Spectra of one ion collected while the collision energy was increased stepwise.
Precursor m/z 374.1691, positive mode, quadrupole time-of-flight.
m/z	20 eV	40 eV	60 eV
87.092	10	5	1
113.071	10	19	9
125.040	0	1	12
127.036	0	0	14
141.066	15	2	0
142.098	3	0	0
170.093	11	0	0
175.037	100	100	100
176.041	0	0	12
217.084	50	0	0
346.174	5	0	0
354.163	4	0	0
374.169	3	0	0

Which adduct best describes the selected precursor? [M+H]+. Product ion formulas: 217.084 C11H12F3O+; 175.037 C8H6F3O+; 141.066 C6H9N2O2+; 127.036 C7H5F2+; 113.071 C5H9N2O+; 87.092 C4H11N2+. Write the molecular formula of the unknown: C17H22F3N3O3. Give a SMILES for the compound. CC(C)Oc1ccc(CNC(=O)N2CCNC(=O)C2C)c(C(F)(F)F)c1. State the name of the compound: 2-methyl-3-oxo-N-{[4-(propan-2-yloxy)-2-(trifluoromethyl)phenyl]methyl}piperazine-1-carboxamide.
